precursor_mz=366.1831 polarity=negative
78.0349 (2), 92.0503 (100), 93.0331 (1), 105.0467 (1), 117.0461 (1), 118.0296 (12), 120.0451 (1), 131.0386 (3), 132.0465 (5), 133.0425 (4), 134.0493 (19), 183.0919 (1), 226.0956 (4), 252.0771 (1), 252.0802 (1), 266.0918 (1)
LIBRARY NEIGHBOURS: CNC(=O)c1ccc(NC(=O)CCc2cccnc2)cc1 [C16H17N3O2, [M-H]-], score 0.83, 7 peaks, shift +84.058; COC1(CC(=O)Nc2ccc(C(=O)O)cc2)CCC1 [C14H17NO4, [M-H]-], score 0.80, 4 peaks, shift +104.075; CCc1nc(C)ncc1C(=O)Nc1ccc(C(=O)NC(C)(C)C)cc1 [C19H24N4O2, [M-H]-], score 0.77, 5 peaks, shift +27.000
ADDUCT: [M-H]-
FORMULA: C21H25N3O3
FRAGMENTS: 134.0493 C7H6N2O-, 133.0425 C7H5N2O-, 132.0465 C8H6NO-, 118.0296 C7H4NO-, 92.0503 C6H6N-
SMILES: O=C(CCC1CCCCO1)Nc1ccc(C(=O)NCc2ccncc2)cc1
INSTRUMENT: Bruker timsTOF Pro 2
COLLISION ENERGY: 60 eV
CCS: 206.4
